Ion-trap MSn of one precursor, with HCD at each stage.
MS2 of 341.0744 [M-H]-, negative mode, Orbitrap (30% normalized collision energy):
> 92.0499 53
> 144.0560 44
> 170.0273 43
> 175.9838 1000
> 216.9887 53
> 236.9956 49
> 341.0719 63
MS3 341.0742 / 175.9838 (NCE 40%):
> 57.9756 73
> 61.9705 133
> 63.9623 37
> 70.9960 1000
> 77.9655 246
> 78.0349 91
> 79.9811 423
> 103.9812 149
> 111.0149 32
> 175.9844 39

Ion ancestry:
C13H17N4O3S2-, minus C8H11N3O gives C5H6NO2S2-
Formula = C13H18N4O3S2
Smiles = Cc1cc(S(N)(=O)=O)sc1C(=O)NCCCn1ccnc1C
